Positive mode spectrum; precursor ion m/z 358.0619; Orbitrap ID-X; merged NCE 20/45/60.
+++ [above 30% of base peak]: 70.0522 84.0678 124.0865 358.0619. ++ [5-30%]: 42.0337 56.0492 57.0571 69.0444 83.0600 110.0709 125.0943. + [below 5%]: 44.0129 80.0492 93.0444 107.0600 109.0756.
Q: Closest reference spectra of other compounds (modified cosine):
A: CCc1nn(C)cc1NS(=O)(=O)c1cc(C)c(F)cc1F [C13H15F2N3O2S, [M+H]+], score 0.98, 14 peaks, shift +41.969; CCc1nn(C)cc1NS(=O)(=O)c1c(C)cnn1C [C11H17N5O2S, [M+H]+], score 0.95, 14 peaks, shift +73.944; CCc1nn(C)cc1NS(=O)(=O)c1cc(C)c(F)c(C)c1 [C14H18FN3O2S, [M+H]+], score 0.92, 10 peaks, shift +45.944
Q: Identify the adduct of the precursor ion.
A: [M+H]+
Q: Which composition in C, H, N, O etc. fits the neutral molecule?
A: C14H16ClN3O4S
Q: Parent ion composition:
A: C14H17ClN3O4S+
Q: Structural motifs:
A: sulfonamide, benzene ring, pyrazole, aryl chloride
Q: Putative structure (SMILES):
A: CCc1nn(C)cc1NS(=O)(=O)c1cc2c(cc1Cl)OCCO2
Q: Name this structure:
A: 7-chloro-N-(3-ethyl-1-methyl-1H-pyrazol-4-yl)-2,3-dihydro-1,4-benzodioxine-6-sulfonamide
